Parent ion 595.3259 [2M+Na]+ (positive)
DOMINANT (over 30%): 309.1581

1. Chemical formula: C17H22N2O2
2. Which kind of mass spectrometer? Bruker timsTOF Pro 2
3. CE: 20/40/60 eV combined
4. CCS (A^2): 249.4
